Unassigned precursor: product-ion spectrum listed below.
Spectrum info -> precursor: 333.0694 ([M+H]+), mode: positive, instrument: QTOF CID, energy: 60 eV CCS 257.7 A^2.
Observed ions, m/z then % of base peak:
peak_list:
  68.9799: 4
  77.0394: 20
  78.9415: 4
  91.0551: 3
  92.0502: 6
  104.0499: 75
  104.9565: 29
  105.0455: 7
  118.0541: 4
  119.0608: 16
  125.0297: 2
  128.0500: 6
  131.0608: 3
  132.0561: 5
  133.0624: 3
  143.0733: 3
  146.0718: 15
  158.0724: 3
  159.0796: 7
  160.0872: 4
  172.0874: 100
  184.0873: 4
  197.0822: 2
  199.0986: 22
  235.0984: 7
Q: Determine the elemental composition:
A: C14H13ClN6S
Q: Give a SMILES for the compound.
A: Clc1snnc1CN1CCn2c(nnc2-c2ccccc2)C1
